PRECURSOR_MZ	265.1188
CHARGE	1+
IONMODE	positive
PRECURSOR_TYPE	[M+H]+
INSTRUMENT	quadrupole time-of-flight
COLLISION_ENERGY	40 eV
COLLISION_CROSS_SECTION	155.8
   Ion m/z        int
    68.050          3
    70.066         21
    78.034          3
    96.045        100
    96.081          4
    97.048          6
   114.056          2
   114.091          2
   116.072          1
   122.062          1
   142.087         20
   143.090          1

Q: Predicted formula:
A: C13H16N2O4
Q: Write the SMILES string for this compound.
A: CC(Oc1cccnc1)C(=O)N1CCCC1C(=O)O
